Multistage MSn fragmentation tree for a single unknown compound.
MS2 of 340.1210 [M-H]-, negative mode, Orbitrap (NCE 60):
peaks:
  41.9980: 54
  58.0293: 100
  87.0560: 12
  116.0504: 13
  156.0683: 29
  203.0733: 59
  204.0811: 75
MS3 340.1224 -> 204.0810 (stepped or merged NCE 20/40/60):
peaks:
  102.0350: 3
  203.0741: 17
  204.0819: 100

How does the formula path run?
C19H19ClN3O- -(C4H9ClN2O)-> C15H10N-
Q: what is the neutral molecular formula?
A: C19H20ClN3O
Q: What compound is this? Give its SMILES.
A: NC(=O)CCNCC(c1ccccc1Cl)c1c[nH]c2ccccc12
